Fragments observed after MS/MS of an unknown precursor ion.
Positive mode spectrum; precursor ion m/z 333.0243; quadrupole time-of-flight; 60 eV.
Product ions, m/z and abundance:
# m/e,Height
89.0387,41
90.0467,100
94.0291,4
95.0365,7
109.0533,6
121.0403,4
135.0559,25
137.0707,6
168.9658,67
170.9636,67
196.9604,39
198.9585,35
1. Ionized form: [M+H]+
2. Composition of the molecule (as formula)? C15H13BrN2O2
3. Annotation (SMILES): Cc1ccc(C(=O)N2CCOc3ccncc32)c(Br)c1
